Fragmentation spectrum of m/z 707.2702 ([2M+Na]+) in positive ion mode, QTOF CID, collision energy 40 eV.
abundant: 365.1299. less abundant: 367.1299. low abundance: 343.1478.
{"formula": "C19H22N2O2S", "precursor_ion": "C38H44N4NaO4S2+", "rdbe": "10"}
